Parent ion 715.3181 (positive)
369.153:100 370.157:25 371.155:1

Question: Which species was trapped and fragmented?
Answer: [2M+Na]+
Question: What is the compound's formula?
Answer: C17H22N4O4
Question: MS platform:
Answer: Bruker timsTOF Pro 2
Question: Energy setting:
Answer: 20 eV
Question: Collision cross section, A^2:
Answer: 251.9
